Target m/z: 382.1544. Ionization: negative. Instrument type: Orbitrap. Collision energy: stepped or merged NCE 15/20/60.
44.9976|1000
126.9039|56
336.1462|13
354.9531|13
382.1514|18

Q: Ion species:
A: [M+HCOO]-
Q: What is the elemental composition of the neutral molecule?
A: C17H24ClN3O2
Q: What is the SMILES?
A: C1CN(C2CCOCC2)CC1NC(=O)NCc1ccc(Cl)cc1
Q: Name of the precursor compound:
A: 1-[(4-Chlorophenyl)methyl]-3-[1-(oxan-4-yl)pyrrolidin-3-yl]urea
